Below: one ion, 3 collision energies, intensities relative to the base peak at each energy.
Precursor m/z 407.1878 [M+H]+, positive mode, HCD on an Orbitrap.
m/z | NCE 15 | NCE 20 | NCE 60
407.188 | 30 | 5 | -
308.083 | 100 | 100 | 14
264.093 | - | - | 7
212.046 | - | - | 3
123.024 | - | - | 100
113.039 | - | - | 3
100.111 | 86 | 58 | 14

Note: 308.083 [C17H11FN3O2+] is the top peak at low CE, replaced by 123.024 [C7H4FO+] once the energy is high.
Fragments: 308.083 C17H11FN3O2+; 123.024 C7H4FO+; 100.111 C6H14N+
Formula: C23H23FN4O2
Smiles: N1(C(=O)c2cnn(-c3ccccc3)c2NC(=O)c2cccc(F)c2)CCCCCC1
